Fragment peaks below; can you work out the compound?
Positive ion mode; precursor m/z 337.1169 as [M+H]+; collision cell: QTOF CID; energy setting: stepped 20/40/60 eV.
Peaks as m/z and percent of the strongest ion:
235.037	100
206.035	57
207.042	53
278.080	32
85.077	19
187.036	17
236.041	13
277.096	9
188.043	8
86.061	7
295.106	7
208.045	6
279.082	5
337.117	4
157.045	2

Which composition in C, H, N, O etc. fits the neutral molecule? C17H15F3N2O2. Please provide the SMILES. CC(=O)NCCNC(=O)c1ccc(-c2cc(F)c(F)c(F)c2)cc1.
